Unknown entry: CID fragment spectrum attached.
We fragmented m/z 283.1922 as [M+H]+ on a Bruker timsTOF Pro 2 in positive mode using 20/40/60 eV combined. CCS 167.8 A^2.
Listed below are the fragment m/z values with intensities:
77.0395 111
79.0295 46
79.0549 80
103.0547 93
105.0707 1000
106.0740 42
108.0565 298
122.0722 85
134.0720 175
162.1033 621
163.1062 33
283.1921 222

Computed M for [M+H]+: 283.1922 - 1.0073 = 282.1849
The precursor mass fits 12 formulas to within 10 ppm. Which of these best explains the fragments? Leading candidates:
C17H22N4 +1.7 ppm, 97%
C14H23FN4O -2.4 ppm, 97%
C7H20F2N10 +3.1 ppm, 68%
C16H27ClN2 -4.8 ppm, 48%
Coverage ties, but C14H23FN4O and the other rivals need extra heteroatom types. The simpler C17H22N4 is right (+1.7 ppm; RDBE 9).
Reading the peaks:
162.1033 C9H12N3+, loss of C8H11N
134.0720 C7H8N3+, loss of C10H15N
108.0565 C5H6N3+, loss of C12H17N
105.0707 C8H9+, loss of C9H14N4
77.0395 C6H5+, loss of C11H18N4; phenyl
Likely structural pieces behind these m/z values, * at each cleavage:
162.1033 *C1CCN(c2ncccn2)CC1
105.0707 *Cc1ccccc1C
77.0395 *c1ccccc1*
Match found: C17H22N4 / Cc1ccccc1CNC1CCN(c2ncccn2)CC1
